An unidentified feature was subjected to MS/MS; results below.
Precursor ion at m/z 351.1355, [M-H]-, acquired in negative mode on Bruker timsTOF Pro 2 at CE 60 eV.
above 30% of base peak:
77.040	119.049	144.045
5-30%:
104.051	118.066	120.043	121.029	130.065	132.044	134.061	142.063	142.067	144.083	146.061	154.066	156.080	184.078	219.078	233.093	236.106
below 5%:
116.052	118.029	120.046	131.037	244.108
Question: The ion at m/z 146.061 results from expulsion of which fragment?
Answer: C11H11NO3
Question: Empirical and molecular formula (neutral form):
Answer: C20H20N2O4
Question: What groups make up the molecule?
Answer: carboxylic acid, amide, benzene ring, piperidine
Question: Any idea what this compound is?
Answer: 4-(4-carbamoyl-4-phenylpiperidine-1-carbonyl)benzoic acid
Question: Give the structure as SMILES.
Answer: NC(=O)C1(c2ccccc2)CCN(C(=O)c2ccc(C(=O)O)cc2)CC1
